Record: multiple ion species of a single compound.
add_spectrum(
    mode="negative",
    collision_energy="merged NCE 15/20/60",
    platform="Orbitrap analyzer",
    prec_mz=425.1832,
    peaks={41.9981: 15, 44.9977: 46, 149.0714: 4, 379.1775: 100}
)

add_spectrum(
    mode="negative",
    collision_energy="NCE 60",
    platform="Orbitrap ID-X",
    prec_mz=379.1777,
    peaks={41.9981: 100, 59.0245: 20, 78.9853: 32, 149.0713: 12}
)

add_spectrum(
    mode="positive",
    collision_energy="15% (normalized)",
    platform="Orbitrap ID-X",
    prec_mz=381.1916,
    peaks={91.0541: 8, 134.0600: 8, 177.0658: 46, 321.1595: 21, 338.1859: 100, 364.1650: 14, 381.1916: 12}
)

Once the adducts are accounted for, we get 380.1850 from 425.1832 as [M+HCOO]-; 380.1850 from 379.1777 as [M-H]-; 380.1843 from 381.1916 as [M+H]+.
Q: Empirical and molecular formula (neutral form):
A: C21H24N4O3
Q: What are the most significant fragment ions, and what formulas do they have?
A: from the [M-H]- precursor, 149.0713 C8H9N2O-; 59.0245 CH3N2O-; 41.9981 CNO-
Q: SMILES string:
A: NC(=O)NCc1ccc(C(=O)NCC2CC(=O)N(Cc3ccccc3)C2)cc1
